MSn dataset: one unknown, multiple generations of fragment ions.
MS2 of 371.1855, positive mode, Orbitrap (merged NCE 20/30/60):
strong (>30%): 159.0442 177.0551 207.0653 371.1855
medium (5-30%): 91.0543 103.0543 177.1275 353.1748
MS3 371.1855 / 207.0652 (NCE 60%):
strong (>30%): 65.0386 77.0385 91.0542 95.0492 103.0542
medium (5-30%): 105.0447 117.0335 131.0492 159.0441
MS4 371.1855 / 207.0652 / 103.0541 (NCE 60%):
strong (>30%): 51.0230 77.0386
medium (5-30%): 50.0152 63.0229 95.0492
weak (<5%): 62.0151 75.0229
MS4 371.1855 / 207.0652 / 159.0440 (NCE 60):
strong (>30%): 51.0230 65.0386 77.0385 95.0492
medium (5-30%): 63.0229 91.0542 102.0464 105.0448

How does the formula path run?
C22H27O5+, minus C11H16O gives C11H11O4+, minus C3H4O4 gives C8H7+
C22H27O5+, minus C11H16O gives C11H11O4+, minus CH4O2 gives C10H7O2+
Which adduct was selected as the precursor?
[M+H-H2O]+
Elemental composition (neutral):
C22H28O6
Class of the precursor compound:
Prenol lipids / Terpene lactones
Compound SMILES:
COc1c(C)c2c(c(O)c1CC=C(C)CCC=C(C)CCC(=O)O)C(=O)OC2
Record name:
Mycophenolic acid IV
